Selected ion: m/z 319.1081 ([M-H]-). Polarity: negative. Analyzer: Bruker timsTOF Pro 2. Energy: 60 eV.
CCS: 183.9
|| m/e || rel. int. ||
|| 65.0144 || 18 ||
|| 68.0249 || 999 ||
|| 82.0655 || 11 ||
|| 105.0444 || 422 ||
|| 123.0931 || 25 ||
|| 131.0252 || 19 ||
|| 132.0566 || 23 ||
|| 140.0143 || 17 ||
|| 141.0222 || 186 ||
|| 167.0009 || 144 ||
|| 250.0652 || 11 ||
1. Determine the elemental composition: C14H17ClN6O
2. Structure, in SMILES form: Cc1nccc(NC(=O)N2CCCC(n3ccnn3)C2)c1Cl
